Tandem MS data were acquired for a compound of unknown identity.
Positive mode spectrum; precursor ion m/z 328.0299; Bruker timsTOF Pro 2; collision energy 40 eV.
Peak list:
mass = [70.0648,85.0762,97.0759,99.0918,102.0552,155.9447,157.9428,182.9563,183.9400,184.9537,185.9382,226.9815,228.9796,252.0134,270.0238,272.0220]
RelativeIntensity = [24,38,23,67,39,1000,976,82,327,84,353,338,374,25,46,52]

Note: [M+H]+ assumed; M = 328.0299 - 1.0073 = 327.0226 Da.
Elemental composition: C12H14BrN3O3, +2.4 ppm, RDBE 7.
Here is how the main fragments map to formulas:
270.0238 C10H13BrN3O+, loss of C2H2O2
226.9815 C8H8BrN2O+, loss of C4H7NO2
183.9400 C6H3BrNO+, loss of C6H12N2O2
182.9563 C6H4BrN2+, loss of C6H11NO3
155.9447 C5H3BrN+, loss of C7H12N2O3
102.0552 C4H8NO2+, loss of C8H7BrN2O
99.0918 C5H11N2+, loss of C7H4BrNO3
85.0762 C4H9N2+, loss of C8H6BrNO3
Interpreted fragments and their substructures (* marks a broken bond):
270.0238 *N1CCN(C(=O)c2ccc(Br)cn2)CC1
183.9400 *C(=O)c1ccc(Br)cn1
155.9447 *c1ccc(Br)cn1
85.0762 *N1CCN(*)CC1
Taken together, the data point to O=C(CO)N1CCN(C(=O)c2ccc(Br)cn2)CC1 (C12H14BrN3O3).
Isomers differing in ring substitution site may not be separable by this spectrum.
